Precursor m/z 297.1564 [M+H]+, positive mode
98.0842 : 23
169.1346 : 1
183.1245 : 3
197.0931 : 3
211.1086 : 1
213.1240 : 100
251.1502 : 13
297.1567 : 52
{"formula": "C13H20N4O4", "fragments": "251.1502 C12H19N4O2+; 213.1240 C10H17N2O3+; 197.0931 C9H13N2O3+; 98.0842 C5H10N2+", "neutral_losses": "CH2O2 (formic acid (or H2O + CO)) to 251.1502", "smiles": "Cc1nc(CN2CCN(C3(C(=O)O)CCOC3)CC2)no1", "instrument": "Bruker timsTOF Pro 2", "collision_energy": "20 eV", "ccs": "167.6"}
